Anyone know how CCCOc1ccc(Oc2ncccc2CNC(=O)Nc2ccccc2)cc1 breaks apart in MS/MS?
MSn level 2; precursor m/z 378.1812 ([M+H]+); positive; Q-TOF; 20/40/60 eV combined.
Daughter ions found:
- big peaks (above 30% of base peak): 200.072	378.182
- mid-size peaks (5-30%): 144.075	154.066	172.077	182.061	230.119	242.119
